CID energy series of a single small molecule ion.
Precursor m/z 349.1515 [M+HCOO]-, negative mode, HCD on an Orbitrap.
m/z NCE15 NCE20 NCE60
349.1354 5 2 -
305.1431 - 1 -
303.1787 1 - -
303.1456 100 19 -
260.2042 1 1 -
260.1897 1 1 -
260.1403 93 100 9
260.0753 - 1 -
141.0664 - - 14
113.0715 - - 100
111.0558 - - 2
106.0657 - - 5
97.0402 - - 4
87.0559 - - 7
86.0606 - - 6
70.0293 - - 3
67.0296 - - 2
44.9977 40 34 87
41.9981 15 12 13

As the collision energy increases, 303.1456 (C15H19N4O3-) gives way to 113.0715 (C5H9N2O-) as the dominant ion.
1. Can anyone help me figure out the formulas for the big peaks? 303.1456 C15H19N4O3-; 260.1403 C14H18N3O2-; 141.0664 C6H9N2O2-; 113.0715 C5H9N2O-; 41.9981 CNO-
2. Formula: C15H20N4O3
3. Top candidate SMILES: Cc1ccc(N2CCC(NC(=O)C(C)NC(N)=O)C2=O)cc1
